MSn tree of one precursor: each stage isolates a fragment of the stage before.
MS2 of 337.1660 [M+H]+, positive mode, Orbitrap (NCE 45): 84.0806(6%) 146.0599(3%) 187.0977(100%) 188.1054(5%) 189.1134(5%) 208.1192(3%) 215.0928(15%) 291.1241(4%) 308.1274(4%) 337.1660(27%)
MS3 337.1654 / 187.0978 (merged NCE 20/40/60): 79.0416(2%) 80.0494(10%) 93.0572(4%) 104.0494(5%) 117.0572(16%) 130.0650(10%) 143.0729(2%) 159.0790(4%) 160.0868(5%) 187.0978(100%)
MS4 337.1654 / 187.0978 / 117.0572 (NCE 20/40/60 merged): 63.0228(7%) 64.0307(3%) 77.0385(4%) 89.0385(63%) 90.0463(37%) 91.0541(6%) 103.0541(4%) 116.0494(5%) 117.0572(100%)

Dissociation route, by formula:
C19H21N4O2+, minus C9H10O2 gives C10H11N4+, minus C2H4N3 gives C8H7N+
FORMULA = C19H20N4O2
SMILES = c1c(-c2ccncc2)nn(C)c1CNC(=O)c1ccccc1OCC
